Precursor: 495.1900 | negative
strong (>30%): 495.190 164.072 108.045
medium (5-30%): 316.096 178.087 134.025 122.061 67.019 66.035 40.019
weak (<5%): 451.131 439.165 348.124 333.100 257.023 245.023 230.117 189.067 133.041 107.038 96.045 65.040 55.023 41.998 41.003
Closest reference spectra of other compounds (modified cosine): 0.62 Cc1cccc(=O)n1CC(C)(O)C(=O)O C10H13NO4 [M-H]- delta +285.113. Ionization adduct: [M-H]-. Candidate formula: C25H29ClN6O3. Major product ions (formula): 439.165 C22H24ClN6O2-; 316.096 C15H15ClN5O-; 164.072 C9H10NO2-; 134.025 C7H4NO2-; 122.061 C7H8NO-; 108.045 C6H6NO-; 66.035 C4H4N-; 40.019 C2H2N-. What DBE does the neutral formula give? 14. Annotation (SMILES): C1CN(c2ccc(Nc3ncc(Cl)c(Oc4cccc(NC(=O)CC)c4)n3)c(OC)c2)CCN1C. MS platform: Orbitrap ID-X, MSn scans merged into one pseudo-MS2. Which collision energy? merged NCE 20/40/45/60.
